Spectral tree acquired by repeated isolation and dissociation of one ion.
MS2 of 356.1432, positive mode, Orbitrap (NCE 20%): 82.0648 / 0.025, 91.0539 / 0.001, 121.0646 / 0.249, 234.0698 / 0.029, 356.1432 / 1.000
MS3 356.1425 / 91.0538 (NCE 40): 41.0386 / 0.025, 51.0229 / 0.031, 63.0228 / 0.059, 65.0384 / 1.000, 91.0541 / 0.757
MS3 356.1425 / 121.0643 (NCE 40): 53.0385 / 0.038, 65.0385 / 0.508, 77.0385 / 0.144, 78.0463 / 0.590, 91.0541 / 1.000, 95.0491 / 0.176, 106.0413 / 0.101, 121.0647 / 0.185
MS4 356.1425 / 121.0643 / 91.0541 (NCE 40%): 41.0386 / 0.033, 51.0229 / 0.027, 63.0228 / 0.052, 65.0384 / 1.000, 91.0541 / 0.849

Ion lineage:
C19H22N3O2S+, minus C12H15N3O2S gives C7H7+
C19H22N3O2S+, minus C11H13N3OS gives C8H9O+, minus CH2O gives C7H7+
Q: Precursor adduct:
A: [M+H]+
Q: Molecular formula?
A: C19H21N3O2S
Q: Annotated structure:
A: n1nc(C2CCN(Cc3cccc(OC)c3)CC2)oc1-c1ccsc1
